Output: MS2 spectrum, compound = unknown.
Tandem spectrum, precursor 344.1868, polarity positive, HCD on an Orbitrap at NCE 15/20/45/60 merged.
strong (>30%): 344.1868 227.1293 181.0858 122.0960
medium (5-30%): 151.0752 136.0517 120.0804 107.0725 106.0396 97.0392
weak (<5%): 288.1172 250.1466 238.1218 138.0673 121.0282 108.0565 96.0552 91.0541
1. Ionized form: [M+H]+
2. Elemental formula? C21H21N5
3. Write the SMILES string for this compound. Cc1ccc(Nc2c(-c3ccc(N(C)C)cc3)nc3ncccn23)cc1
